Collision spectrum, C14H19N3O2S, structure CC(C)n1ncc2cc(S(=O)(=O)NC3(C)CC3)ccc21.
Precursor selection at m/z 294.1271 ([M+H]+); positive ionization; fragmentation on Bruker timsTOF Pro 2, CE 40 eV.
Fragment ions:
118.0534 100 C7H6N2+
117.0461 24 C7H5N2+
252.0810 17 C11H14N3O2S+
183.0235 7 C7H7N2O2S+
90.0348 7
144.0689 6 C9H8N2+
160.1004 6 C10H12N2+
133.0406 5
91.0428 4
165.0124 3 C7H5N2OS+
181.0078 3 C7H5N2O2S+
145.0516 2
